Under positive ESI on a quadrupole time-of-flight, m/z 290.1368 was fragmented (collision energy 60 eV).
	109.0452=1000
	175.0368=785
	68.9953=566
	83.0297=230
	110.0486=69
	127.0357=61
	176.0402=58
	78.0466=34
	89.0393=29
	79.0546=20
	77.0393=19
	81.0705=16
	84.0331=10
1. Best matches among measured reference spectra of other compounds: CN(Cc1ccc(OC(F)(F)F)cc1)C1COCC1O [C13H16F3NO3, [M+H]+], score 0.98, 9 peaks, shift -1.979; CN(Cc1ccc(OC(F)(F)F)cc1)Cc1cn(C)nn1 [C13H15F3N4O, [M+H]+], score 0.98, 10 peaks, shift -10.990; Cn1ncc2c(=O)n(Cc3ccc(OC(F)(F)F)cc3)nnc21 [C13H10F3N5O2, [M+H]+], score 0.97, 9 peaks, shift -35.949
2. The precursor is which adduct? [M+H]+
3. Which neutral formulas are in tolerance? C6H21Cl2N9 (-0.6 ppm), C14H18F3NO2 (+1.9 ppm), C16H19NO4 (-6.5 ppm), C14H24ClNOS (+9.7 ppm); 24 CHNOPSFCl formulas within 10 ppm
4. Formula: C14H18F3NO2
5. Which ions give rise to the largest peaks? 175.0368 C8H6F3O+; 127.0357 C7H5F2+; 78.0466 C6H6+; 68.9953 CF3+
6. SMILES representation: OCC1CCC(NCc2ccc(OC(F)(F)F)cc2)C1
